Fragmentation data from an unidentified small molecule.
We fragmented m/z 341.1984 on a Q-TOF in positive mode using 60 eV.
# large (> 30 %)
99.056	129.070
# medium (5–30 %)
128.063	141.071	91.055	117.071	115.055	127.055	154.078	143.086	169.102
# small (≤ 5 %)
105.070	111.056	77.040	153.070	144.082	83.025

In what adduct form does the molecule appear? [M+H]+. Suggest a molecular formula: C19H24N4O2. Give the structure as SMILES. Cc1noc(CCNC(=O)NC2C3CCC2Cc2ccccc2C3)n1.
